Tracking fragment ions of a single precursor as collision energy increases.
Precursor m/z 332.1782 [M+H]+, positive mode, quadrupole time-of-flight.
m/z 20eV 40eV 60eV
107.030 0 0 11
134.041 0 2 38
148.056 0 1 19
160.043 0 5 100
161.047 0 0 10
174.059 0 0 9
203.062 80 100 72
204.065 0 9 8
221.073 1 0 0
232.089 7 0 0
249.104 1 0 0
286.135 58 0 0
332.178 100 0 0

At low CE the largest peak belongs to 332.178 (C18H23FN3O2+); by high CE, 160.043 (C9H5FN2+) is largest.
{"fragments": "286.135 C16H17FN3O+, 203.062 C11H8FN2O+, 160.043 C9H5FN2+", "formula": "C18H22FN3O2", "smiles": "CCOC1CCN(C(=O)c2cc(C)n(-c3ccc(F)cc3)n2)CC1"}
